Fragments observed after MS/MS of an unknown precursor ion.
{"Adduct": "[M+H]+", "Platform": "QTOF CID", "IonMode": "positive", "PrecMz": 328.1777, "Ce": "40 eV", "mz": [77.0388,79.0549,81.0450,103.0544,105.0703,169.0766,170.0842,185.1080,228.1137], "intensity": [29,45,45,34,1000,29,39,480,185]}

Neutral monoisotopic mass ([M+H]+): 328.1777 - 1.0073 = 327.1704 Da
Exam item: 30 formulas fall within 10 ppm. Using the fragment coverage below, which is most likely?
C17H21N5O2 +2.7 ppm, 100%
C12H22ClN9 +5.4 ppm, 71%
C12H19F2N9 -8.3 ppm, 89%
C22H21N3 -9.5 ppm, 90%
With C17H21N5O2, the peak at m/z 228.1137 becomes C13H14N3O+; with C22H21N3 it stays unassigned.
Formula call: C17H21N5O2 | +2.7 ppm | RDBE 10
Breaking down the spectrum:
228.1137 C13H14N3O+, loss of C4H8N2O
185.1080 C12H13N2+, loss of C5H9N3O2
105.0703 C8H9+, loss of C9H13N5O2
81.0450 C4H5N2+, loss of C13H17N3O2
79.0549 C6H7+, loss of C11H15N5O2
Q: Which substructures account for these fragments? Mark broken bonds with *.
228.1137 *C(=O)NCc1nccn1CCc1ccccc1
185.1080 *Cc1nccn1CCc1ccccc1
105.0703 *CCc1ccccc1
79.0549 *c1ccccc1
All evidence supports C17H21N5O2 with the connectivity O=C1CN(C(=O)NCc2nccn2CCc2ccccc2)CCN1.
